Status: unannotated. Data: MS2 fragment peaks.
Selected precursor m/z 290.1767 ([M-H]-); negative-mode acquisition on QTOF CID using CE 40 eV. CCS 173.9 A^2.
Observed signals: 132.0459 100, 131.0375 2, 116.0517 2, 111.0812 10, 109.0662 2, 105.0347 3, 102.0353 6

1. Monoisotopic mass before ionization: 291.1834
2. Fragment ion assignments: 132.0459 C8H6NO-; 111.0812 C7H11O-; 102.0353 C7H4N-
3. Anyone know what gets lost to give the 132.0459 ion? C9H18O2
4. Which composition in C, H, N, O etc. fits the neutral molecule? C17H25NO3
5. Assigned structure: COCc1ccccc1C(=O)NCC1(C)CCCCC1O
